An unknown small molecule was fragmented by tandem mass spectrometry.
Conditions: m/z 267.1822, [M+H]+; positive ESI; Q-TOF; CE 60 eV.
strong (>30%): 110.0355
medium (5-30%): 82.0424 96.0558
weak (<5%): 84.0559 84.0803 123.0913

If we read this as [M+H]+, the neutral should be 267.1822 - 1.0073 = 266.1749 Da.
Searched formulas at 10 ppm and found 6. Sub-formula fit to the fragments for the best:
C10H23FN4O3 -1.9 ppm, 89%
C13H22N4O2 +2.4 ppm, 100%
C11H27N2O3P -3.8 ppm, 97%
C8H23ClN8 +5.6 ppm, 75%
Best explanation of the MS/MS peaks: C13H22N4O2 (+2.4 ppm, RDBE 5).
Reading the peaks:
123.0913 C7H11N2+, loss of C6H12N2O2
110.0355 C4H4N3O+, loss of C9H19NO
96.0558 C4H6N3+, loss of C9H17NO2
84.0803 C5H10N+, loss of C8H13N3O2
84.0559 C3H6N3+, loss of C10H17NO2
Assign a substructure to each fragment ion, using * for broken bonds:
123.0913 *c1cnn(CC(C)C)c1
110.0355 *C(=O)Nc1cnn(*)c1
96.0558 *Cn1cc(N*)cn1
84.0559 *Nc1cnn(*)c1
Verdict: 3-[1-(2-methylpropyl)-1H-pyrazol-4-yl]-1-(oxan-4-yl)urea, formula C13H22N4O2, SMILES CC(C)Cn1cc(NC(=O)NC2CCOCC2)cn1.
